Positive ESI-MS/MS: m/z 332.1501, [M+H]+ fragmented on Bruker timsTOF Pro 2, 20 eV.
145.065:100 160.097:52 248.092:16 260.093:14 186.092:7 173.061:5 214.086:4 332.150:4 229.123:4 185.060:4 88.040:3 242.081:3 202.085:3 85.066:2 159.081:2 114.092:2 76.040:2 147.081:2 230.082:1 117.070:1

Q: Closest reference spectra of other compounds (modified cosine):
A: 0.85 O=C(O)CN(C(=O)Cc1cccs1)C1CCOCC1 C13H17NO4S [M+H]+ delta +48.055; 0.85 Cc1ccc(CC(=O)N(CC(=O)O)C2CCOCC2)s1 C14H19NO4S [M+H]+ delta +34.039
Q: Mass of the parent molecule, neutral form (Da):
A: 331.1420
Q: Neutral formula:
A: C18H21NO5
Q: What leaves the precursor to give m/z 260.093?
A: C4H8O
Q: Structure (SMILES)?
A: CC(C(=O)N(CC(=O)O)C1CCOCC1)c1cc2ccccc2o1
